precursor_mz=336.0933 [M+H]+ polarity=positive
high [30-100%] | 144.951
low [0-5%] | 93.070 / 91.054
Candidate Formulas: C16H18ClN3OS (+0.3 ppm), C15H20Cl2FNO2 (+1.5 ppm), C19H11F2N3O (-3.0 ppm); 37 CHNOPSFCl formulas within 5 ppm
Formula: C16H18ClN3OS
Fragments: 144.951 C5H2ClOS+
Smiles: Cc1cnn(C2CC3CCC(C2)N3C(=O)c2ccc(Cl)s2)c1
Instrument: Orbitrap ID-X
Collision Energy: NCE 60
